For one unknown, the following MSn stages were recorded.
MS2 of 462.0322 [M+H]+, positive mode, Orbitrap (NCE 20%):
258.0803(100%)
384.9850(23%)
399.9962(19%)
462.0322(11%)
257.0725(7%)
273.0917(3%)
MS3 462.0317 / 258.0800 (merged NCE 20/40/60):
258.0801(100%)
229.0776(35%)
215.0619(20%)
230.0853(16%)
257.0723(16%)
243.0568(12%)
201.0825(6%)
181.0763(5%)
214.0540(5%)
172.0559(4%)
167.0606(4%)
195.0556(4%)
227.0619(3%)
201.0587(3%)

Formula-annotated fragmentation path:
C16H18FIN3O4+, minus C2H7INO2 gives C14H11FN2O2+
Molecular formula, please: C16H17FIN3O4
Molecular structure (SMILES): Cc1cc(C(=O)NOCCO)c(Nc2ccc(I)cc2F)n(C)c1=O
